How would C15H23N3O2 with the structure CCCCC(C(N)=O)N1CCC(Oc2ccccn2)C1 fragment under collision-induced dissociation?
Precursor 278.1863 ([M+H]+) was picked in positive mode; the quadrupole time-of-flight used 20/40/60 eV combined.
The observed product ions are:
mz,intensity
278.187,14
183.150,74
155.155,11
138.128,100
136.076,18
95.073,9
86.097,20
70.065,18
CCS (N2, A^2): 162.3
